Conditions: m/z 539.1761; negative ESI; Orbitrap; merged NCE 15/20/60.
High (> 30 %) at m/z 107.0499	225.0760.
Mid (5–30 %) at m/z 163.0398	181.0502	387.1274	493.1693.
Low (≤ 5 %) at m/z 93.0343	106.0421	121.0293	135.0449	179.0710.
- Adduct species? [M+HCOO]-
- Monoisotopic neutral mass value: 494.1788
- Any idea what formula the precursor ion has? C25H31O13-
- What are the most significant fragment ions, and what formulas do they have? 493.1693 C24H29O11-; 225.0760 C11H13O5-; 181.0502 C9H9O4-; 163.0398 C9H7O3-; 107.0499 C7H7O-
- The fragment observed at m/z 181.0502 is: C9H9O4-
- Detected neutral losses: CH2O2 (formic acid from the adduct) to 493.1693
- Top-ranked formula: C24H30O11
- RDBE: 10
- What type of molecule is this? Carbohydrates and carbohydrate conjugates
- What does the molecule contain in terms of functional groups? ester; phenol; alcohol; glycoside; benzene ring
- Tentative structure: CC(O)C(O)(Cc1ccc(O)cc1)C(=O)OCc1ccc(OC2OC(CO)C(O)C(O)C2O)cc1
